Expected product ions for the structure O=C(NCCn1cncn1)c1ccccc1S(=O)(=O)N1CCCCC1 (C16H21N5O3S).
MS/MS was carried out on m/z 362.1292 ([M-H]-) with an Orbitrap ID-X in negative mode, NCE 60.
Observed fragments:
- 41.9981  10% "CNO-"
- 63.9620  75% "O2S-"
- 64.9698  46% "HO2S-"
- 68.0250  90% "C2H2N3-"
- 93.0341  10%
- 141.0012  100% "C6H5O2S-"
- 148.0434  20% "C5H10NO2S-"
- 156.0120  10% "C6H6NO2S-"
